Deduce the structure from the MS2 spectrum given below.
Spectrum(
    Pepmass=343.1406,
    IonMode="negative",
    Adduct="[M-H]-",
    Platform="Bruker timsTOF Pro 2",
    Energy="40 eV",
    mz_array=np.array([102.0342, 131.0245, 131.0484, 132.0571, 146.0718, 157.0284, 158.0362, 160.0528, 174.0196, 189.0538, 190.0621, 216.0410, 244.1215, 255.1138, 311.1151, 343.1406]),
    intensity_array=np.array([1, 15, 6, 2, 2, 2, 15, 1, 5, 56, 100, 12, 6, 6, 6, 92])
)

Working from [M-H]-: M = 343.1406 + 1.0073 = 344.1479 Da.
Formula: C17H20N4O4, -1.7 ppm, RDBE 10 (one of 62 candidates at 10 ppm).
Can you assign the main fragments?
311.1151 C16H15N4O3-, loss of methanol (CH4O)
216.0410 C10H6N3O3-, loss of C7H13NO
190.0621 C9H8N3O2-, loss of C8H11NO2
158.0362 C8H4N3O-, loss of C9H15NO3
131.0245 C7H3N2O-, loss of C10H16N2O3
Bond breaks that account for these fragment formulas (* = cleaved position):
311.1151 *C(=O)c1n[nH]c2ccc(NC(=O)CN3CCCCCC3=O)cc12
216.0410 *C(=O)Nc1ccc2[nH]nc(C(=O)OC)c2c1
190.0621 *Nc1ccc2[nH]nc(C(=O)OC)c2c1
Structure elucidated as COC(=O)c1n[nH]c2ccc(NC(=O)CN3CCCCCC3=O)cc12; its formula is C17H20N4O4.
